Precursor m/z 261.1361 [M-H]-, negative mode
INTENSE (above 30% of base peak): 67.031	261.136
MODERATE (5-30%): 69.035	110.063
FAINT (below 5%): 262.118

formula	C13H18N4O2
smiles	Cc1noc(C)c1CC(=O)NC(C)Cn1cccn1
instrument	Bruker timsTOF Pro 2
collision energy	20 eV
ccs	160.9
